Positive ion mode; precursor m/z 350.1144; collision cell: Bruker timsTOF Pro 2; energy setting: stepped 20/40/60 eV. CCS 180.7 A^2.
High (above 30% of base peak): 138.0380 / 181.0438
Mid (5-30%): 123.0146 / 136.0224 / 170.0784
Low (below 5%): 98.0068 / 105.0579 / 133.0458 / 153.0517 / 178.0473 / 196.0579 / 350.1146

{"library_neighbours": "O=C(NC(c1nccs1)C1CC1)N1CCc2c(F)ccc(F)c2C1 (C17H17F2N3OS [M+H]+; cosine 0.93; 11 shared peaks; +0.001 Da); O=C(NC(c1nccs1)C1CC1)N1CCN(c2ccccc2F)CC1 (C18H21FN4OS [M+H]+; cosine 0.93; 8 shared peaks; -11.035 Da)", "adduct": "[M+H]+", "neutral_mass": "349.1060", "formula": "C17H17F2N3OS", "groups": "urea; benzene ring; thiazole; aryl fluoride", "smiles": "O=C(NC(c1nccs1)C1CC1)N1CCc2c(F)cc(F)cc2C1", "name": "N-[cyclopropyl(1,3-thiazol-2-yl)methyl]-5,7-difluoro-1,2,3,4-tetrahydroisoquinoline-2-carboxamide"}
